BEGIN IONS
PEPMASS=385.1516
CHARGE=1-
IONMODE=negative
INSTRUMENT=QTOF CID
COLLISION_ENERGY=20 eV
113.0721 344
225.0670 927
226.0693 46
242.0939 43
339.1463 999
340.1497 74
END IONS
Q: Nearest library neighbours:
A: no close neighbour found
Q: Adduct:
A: [M+HCOO]-
Q: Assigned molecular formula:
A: C18H20N4O3
Q: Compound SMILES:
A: NC(=O)C1CCN(C(=O)NCc2ccnc(Oc3ccccc3)c2)C1
